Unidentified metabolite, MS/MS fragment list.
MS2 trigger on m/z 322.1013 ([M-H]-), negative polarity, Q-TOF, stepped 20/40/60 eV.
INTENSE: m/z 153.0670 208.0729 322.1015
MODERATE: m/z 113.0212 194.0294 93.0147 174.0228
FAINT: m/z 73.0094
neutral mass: 323.1081
formula: C15H15F2N3O3
groups: amide; benzene ring; aryl fluoride
smiles: O=C(NCc1nnc(C2CCCOC2)o1)c1cccc(F)c1F
name: 2,3-difluoro-N-{[5-(oxan-3-yl)-1,3,4-oxadiazol-2-yl]methyl}benzamide
